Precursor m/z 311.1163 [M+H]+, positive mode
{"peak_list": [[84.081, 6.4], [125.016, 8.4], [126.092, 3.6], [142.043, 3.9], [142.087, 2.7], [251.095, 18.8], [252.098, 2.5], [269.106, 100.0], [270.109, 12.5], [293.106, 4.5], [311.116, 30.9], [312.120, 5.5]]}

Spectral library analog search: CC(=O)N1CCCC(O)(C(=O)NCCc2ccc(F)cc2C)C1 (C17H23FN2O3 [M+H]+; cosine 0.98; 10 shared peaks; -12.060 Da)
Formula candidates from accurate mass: C12H20ClFN2O4 (-1.7 ppm), C15H19ClN2O3 (+1.9 ppm), C8H16ClFN8O2 (+6.9 ppm); 46 CHNOPSFCl formulas within 10 ppm
Assigned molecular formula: C15H19ClN2O3
Interpreted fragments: 293.106 C15H18ClN2O2+, 269.106 C13H18ClN2O2+, 251.095 C13H16ClN2O+, 142.043 C7H9ClN+, 126.092 C7H12NO+, 125.016 C7H6Cl+, 84.081 C5H10N+
Notable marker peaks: 125.016 = chlorobenzyl; 84.081 = tetrahydropyridinium (piperidine type)
Q: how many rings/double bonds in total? 7
Elucidated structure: CC(=O)N1CCCC(O)(C(=O)NCc2ccccc2Cl)C1
Which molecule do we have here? 1-acetyl-N-[(2-chlorophenyl)methyl]-3-hydroxypiperidine-3-carboxamide
Which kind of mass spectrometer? Bruker timsTOF Pro 2
Energy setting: 20 eV
Collision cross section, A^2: 168.0
